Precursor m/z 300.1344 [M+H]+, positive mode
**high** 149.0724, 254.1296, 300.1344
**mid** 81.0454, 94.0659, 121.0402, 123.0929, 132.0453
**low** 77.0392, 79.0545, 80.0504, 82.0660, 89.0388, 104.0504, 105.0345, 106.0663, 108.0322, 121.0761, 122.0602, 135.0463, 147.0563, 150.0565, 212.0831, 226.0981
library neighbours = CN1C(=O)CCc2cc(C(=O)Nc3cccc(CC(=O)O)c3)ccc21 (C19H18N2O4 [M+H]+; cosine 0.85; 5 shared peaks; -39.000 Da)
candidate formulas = C16H17N3O3 (+0.4 ppm), C9H23ClN5O2P (-2.2 ppm), C11H20F3N3OS (-2.7 ppm), C14H14FN7 (-7.9 ppm); 31 CHNOPSFCl formulas within 10 ppm
formula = C16H17N3O3
diagnostic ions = 77.0392 = phenyl
groups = carboxylic acid; amide; benzene ring; pyrazole
smiles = O=C(O)Cc1cccc(NC(=O)c2cnn3c2CCCC3)c1
instrument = Bruker timsTOF Pro 2
collision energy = 20/40/60 eV combined
ccs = 167.9
